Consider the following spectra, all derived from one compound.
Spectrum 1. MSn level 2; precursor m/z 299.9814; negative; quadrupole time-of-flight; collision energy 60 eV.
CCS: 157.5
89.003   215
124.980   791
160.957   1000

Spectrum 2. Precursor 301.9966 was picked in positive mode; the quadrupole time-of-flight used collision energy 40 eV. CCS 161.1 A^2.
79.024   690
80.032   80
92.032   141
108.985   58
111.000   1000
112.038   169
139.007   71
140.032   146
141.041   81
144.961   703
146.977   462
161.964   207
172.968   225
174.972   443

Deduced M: 300.9887 from 299.9814 as [M-H]-, 300.9893 from 301.9966 as [M+H]+.
- Based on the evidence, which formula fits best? C10H8Cl2F3NO2
- What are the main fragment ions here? from the [M-H]- precursor, 160.957 C6H3Cl2O-; 124.980 C6H2ClO-; 89.003 C6HO-
- Propose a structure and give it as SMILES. O=C(COc1cc(Cl)ccc1Cl)NCC(F)(F)F
- Best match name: 2-(2,5-dichlorophenoxy)-N-(2,2,2-trifluoroethyl)acetamide
